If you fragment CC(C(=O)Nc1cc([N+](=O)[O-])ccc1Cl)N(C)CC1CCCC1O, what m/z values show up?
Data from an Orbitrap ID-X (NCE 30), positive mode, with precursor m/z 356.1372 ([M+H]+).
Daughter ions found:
>30%: m/z 156.1383 [C9H18NO+]
5-30%: m/z 58.0651 [C3H8N+], 72.0807 [C4H10N+], 81.0698 [C6H9+], 111.1042 [C7H13N+], 138.1278 [C9H16N+], 270.0643 [C11H13ClN3O3+]
<5%: m/z 338.1265 [C16H21ClN3O3+], 356.1367 [C16H23ClN3O4+]
